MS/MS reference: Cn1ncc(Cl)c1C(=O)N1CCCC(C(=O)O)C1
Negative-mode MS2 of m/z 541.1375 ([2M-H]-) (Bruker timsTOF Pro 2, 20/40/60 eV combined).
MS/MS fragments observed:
m=87.994 i=5.0 | m=115.007 i=30.1 C4H4ClN2- | m=226.075 i=20.3 C10H13ClN3O- | m=270.065 i=100.0 C11H13ClN3O3-
CCS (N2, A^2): 218.4
